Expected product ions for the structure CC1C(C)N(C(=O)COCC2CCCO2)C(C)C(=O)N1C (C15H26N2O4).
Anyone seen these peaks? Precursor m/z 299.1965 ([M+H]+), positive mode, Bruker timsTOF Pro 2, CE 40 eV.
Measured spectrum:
mz,intensity
228.1600,80
215.1383,51
157.1332,160
155.1179,80
144.1021,238
141.1392,144
138.0906,36
129.1381,70
127.1236,79
115.0752,72
114.0912,73
110.0972,44
100.0756,93
98.0972,116
86.0964,713
85.0649,999
72.0803,64
71.0490,56
67.0546,389
65.0385,39
Ion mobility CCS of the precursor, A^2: 171.9
